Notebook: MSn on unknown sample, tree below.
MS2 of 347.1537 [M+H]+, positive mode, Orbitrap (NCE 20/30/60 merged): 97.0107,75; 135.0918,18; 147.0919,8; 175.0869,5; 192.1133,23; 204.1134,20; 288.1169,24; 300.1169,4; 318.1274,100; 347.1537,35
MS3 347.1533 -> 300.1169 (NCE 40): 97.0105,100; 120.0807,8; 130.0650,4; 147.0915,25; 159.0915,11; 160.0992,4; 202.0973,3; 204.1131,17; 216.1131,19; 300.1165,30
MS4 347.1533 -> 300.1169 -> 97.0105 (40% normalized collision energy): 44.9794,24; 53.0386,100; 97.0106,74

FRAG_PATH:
C17H23N4O2S+ -(CH5NO)-> C16H18N3OS+ -(C11H13N3O)-> C5H5S+
Neutral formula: C17H22N4O2S. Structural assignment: C12(CCOCC1)c1nc[nH]c1CCN2CC(=O)NCc1cccs1.
